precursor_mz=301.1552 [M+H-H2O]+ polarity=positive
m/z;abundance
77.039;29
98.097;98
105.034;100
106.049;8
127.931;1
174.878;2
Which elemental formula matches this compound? C17H22N2O4
Peak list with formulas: 105.034 C7H5O+, 98.097 C6H12N+, 77.039 C6H5+
Detected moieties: carboxylic acid; amide; benzene ring
Resolved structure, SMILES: O=C(CCNC(=O)c1ccccc1)NC1(C(=O)O)CCCCC1
Name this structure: 1-[3-(phenylformamido)propanamido]cyclohexane-1-carboxylic acid
Instrument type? Bruker timsTOF Pro 2
Collision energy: 60 eV
Collision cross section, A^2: 170.9
